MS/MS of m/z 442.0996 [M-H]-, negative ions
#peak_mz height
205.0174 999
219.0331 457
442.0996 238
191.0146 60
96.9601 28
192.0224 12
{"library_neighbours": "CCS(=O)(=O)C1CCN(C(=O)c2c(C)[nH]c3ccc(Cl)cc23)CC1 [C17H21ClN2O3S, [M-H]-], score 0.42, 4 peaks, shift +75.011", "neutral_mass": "443.1070", "formula": "C22H22ClN3O3S", "fragments": "219.0331 C11H8ClN2O-; 205.0174 C10H6ClN2O-", "smiles": "O=c1ccc(-c2ccc(Cl)cc2)nn1CCNS(=O)(=O)c1ccc2c(c1)CCCC2", "instrument": "Orbitrap ID-X", "collision_energy": "NCE 20"}
